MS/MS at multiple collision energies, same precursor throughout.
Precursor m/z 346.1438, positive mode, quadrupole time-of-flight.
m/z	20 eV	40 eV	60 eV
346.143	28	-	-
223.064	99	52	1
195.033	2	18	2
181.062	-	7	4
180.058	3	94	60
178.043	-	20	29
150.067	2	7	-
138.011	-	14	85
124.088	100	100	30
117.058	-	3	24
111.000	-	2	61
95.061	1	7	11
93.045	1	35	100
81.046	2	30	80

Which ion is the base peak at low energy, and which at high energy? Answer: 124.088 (C6H10N3+) and 93.045 (C5H5N2+), respectively.
1. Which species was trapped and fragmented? [M+H]+
2. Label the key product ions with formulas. 223.064 C11H12ClN2O+, 195.033 C9H8ClN2O+, 180.058 C10H11ClN+, 178.043 C10H9ClN+, 138.011 C7H5ClN+, 124.088 C6H10N3+, 117.058 C8H7N+, 111.000 C6H4Cl+
3. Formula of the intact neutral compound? C17H20ClN5O
4. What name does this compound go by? 3-[1-(4-chlorophenyl)pyrrolidin-3-yl]-1-methyl-1-[(pyrazin-2-yl)methyl]urea
5. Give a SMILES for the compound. CN(Cc1cnccn1)C(=O)NC1CCN(c2ccc(Cl)cc2)C1
